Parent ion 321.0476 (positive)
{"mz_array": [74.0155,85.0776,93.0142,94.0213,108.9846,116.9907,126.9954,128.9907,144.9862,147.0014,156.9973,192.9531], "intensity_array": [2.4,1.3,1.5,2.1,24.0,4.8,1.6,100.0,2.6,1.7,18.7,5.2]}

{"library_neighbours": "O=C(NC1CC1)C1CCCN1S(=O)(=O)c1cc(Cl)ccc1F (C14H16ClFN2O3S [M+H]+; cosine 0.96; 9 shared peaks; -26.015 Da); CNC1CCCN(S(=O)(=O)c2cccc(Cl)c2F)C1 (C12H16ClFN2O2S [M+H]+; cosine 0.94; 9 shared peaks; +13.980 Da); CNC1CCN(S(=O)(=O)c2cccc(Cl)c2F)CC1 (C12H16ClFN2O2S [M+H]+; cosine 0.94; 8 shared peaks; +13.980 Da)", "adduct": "[M+H]+", "candidate_formulas": "C12H14ClFN2O3S (+1.7 ppm), C11H13ClN2O7 (-2.5 ppm), C11H19Cl2FO3S (-4.0 ppm), C14H15Cl2FO3 (+6.5 ppm), C7H17ClN4O4S2 (+7.3 ppm); 96 CHNOPSFCl formulas within 10 ppm", "formula": "C12H14ClFN2O3S", "smiles": "CC1C(=O)NCCCN1S(=O)(=O)c1cc(Cl)ccc1F", "instrument": "Bruker timsTOF Pro 2", "collision_energy": "60 eV", "ccs": "166.2"}
